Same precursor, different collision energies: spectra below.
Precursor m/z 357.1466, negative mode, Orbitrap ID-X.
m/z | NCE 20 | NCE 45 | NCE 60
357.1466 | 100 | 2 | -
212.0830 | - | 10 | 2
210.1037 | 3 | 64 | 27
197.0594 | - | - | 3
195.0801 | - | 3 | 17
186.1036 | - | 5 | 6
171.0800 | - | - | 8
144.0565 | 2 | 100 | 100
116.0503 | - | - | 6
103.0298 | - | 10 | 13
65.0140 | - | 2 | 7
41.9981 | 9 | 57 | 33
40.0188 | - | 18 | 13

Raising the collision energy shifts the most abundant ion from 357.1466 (C20H17N6O-) to 144.0565 (C8H6N3-).
1. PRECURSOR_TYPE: [M-H]-
2. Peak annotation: 195.0801 C12H9N3-, 144.0565 C8H6N3-, 41.9981 CNO-
3. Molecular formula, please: C20H18N6O
4. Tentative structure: Cc1ncn(-c2ccc(NC(=O)c3cc(-c4ccccn4)n[nH]3)cc2)c1C
